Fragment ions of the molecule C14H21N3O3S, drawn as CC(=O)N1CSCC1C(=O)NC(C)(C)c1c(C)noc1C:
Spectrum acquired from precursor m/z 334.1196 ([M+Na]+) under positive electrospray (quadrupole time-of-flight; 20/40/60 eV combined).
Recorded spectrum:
mz,intensity,formula
70.0396,131,
103.0181,728,C7H3O+
120.0449,656,C7H6NO+
184.0064,191,
197.0359,275,
213.0333,219,
267.0800,492,C12H15N2O3S+
334.1210,999,C14H21N3NaO3S+
